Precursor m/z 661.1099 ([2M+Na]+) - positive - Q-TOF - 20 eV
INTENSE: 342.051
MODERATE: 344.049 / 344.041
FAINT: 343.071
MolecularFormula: C16H14ClNO4.
